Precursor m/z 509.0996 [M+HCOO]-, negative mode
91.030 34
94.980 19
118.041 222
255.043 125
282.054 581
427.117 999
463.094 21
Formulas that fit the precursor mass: C16H19ClF2N6O6 (-1.9 ppm), C16H23F2N6O2PS2 (-3.4 ppm), C22H18Cl2N8 (-3.8 ppm), C19H26ClF5OS2 (-4.3 ppm); 208 CHNOPSFCl formulas within 5 ppm. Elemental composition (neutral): C22H18Cl2N8. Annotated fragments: 427.117 C22H16ClN8-; 118.041 C6H4N3-; 91.030 C5H3N2-. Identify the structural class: Pyrimidines and pyrimidine derivatives. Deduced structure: c1(Cl)ccc(-c2nc(NCCNc3ccc(C#N)cn3)ncc2-c2ncc(C)[nH]2)c(Cl)c1. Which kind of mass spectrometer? Orbitrap ID-X. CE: stepped or merged NCE 15/20/60.
